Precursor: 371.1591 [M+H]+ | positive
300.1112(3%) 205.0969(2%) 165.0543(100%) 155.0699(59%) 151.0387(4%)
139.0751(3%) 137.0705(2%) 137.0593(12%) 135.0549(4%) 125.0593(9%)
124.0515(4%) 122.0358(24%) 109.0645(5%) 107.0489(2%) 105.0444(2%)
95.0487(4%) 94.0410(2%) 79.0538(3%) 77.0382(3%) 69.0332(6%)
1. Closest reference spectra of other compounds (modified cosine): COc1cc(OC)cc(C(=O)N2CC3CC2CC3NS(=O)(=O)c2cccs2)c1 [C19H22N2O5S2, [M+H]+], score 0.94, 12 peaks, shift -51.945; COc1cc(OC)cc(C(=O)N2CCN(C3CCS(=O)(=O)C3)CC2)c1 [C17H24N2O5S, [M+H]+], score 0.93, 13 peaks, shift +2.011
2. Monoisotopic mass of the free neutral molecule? 370.1529
3. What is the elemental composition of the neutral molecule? C20H22N2O5
4. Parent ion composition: C20H23N2O5+
5. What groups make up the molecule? amide; lactam; methoxy; benzene ring
6. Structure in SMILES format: COc1cc(OC)cc(C(=O)Nc2ccc(N3CCCC3=O)c(OC)c2)c1
7. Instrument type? Orbitrap ID-X
8. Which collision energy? NCE 60
